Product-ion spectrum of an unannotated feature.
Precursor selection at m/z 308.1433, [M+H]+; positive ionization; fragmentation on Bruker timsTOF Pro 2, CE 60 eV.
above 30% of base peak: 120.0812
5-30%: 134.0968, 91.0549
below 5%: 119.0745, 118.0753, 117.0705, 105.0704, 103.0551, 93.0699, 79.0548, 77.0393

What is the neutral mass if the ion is [M+H]+? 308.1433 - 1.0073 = 307.1360 Da.
Of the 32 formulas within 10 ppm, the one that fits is C15H21N3O2S (+1.9 ppm, RDBE 7).
Explained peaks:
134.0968 C9H12N+, loss of C6H10N2O2S
120.0812 C8H10N+, loss of C7H12N2O2S
105.0704 C8H9+, loss of C7H13N3O2S
93.0699 C7H9+, loss of C8H13N3O2S
91.0549 C7H7+, loss of C8H15N3O2S
77.0393 C6H5+, loss of C9H17N3O2S; phenyl
Substructure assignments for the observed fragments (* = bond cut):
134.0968 *N(C)c1cc(C)ccc1C
105.0704 *c1cc(C)ccc1C
Our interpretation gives N-(2,5-dimethylphenyl)-1-ethyl-N,2-dimethyl-1H-imidazole-4-sulfonamide (C15H21N3O2S): CCn1cc(S(=O)(=O)N(C)c2cc(C)ccc2C)nc1C
